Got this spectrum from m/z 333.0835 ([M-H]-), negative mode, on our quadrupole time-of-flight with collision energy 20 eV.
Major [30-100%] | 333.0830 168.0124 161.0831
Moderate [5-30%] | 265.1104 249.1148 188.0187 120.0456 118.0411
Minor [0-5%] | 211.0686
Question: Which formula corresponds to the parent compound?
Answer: C15H15FN4O2S
Question: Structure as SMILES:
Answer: C(c1ccccc1F)S(=O)(=O)NCCNc1ncccc1C#N
